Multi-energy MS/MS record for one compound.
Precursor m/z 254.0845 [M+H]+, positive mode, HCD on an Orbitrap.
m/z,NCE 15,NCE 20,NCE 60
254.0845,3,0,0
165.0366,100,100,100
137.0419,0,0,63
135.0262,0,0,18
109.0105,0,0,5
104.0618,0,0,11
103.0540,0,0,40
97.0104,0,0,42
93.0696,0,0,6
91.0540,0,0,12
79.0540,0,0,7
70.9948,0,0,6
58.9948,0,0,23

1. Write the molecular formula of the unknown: C12H15NO3S
2. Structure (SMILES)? CC(NC(=O)c1csc2c1CCCC2)C(=O)O
